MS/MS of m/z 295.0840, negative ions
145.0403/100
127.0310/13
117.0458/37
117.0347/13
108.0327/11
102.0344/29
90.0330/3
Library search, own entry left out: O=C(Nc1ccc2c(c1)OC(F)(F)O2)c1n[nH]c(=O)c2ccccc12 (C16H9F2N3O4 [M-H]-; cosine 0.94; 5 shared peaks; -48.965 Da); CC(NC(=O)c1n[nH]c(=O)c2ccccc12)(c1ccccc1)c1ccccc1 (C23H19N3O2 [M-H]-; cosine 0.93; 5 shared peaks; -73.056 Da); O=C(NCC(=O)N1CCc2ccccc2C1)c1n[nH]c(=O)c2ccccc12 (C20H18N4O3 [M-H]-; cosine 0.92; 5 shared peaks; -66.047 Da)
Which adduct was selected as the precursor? [M-H]-
Possible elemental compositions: C15H12N4O3 (+1.1 ppm), C12H16ClF3N2O (+3.2 ppm), C13H17N2O4P (-4.4 ppm), C13H9FN8 (-7.2 ppm); 39 CHNOPSFCl formulas within 10 ppm
Elemental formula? C15H12N4O3
Rings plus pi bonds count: 12
SMILES: COc1ccc(NC(=O)c2n[nH]c(=O)c3ccccc23)cn1
Instrument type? Bruker timsTOF Pro 2
Energy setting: 60 eV
CCS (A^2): 170.4
